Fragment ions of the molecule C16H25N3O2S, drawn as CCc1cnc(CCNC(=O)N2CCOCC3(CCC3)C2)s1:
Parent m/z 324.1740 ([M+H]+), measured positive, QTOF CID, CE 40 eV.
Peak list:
183.0594=100.0;140.0535=62.8;142.1233=9.7
81.0712=8.5;127.0459=4.0
CCS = 178.5
